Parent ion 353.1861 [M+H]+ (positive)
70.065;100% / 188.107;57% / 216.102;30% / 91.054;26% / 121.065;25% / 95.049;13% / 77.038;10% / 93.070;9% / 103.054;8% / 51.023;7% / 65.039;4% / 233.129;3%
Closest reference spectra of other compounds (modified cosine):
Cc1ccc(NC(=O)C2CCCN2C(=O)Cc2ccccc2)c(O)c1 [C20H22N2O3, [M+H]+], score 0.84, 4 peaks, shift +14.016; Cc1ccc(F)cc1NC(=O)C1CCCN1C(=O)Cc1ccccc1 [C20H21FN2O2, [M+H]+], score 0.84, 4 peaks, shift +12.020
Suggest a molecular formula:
C21H24N2O3
Which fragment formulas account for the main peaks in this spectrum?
216.102 C13H14NO2+, 188.107 C12H14NO+, 121.065 C8H9O+, 91.054 C7H7+, 70.065 C4H8N+
What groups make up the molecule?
amide, phenol, benzene ring, pyrrolidine
Which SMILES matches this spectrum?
CC(NC(=O)C1CCCN1C(=O)Cc1ccccc1)c1cccc(O)c1
MS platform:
Orbitrap ID-X, MSn scans merged into one pseudo-MS2
Energy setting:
merged NCE 20/30/40/60
